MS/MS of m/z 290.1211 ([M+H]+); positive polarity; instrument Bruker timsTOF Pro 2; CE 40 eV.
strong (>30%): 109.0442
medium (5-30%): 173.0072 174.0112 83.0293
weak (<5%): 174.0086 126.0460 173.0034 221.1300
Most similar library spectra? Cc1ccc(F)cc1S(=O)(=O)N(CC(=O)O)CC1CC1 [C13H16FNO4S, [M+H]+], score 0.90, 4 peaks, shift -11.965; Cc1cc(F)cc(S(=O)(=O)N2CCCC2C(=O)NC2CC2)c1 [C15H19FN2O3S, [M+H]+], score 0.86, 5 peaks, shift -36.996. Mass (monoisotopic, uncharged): 289.1148. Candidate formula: C13H20FNO3S. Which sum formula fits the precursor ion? C13H21FNO3S+. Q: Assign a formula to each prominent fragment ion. 173.0072 C7H6FO2S+; 109.0442 C7H6F+. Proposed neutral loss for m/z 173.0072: C6H15NO. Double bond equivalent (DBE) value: 4. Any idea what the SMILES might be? Cc1cccc(S(=O)(=O)NC(CO)C(C)(C)C)c1F.
